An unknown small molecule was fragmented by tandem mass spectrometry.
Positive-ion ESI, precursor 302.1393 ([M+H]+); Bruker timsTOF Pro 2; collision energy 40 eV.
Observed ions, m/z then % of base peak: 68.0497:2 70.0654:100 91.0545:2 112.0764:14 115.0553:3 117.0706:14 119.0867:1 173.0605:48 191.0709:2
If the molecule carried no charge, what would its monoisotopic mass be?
301.1314
Annotated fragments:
173.0605 C11H9O2+; 117.0706 C9H9+; 70.0654 C4H8N+
Fragment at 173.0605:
C11H9O2+
Which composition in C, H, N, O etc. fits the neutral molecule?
C17H19NO4
What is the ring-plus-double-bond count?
9
So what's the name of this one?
1-acetylpyrrolidin-3-yl 5,6-dimethyl-1-benzofuran-2-carboxylate
Putative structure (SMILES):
c1(C)cc2oc(C(=O)OC3CCN(C(C)=O)C3)cc2cc1C
